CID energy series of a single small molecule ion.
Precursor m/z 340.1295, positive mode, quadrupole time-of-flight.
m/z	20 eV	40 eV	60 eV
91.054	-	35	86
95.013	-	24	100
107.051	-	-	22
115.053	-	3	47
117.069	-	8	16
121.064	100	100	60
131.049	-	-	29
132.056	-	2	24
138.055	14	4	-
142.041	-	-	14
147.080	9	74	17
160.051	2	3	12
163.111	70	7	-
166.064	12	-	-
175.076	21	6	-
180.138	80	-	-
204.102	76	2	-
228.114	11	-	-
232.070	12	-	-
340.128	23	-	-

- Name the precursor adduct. [M+H]+
- Annotate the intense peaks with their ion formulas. 232.070 C11H10N3O3+; 228.114 C13H14N3O+; 204.102 C12H14NO2+; 175.076 C11H11O2+; 160.051 C8H6N3O+; 147.080 C10H11O+; 131.049 C9H7O+; 121.064 C8H9O+
- Based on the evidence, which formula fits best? C18H17N3O4
- Structure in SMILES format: COc1ccc(C2CC2C(=O)NCc2noc(-c3ccco3)n2)cc1
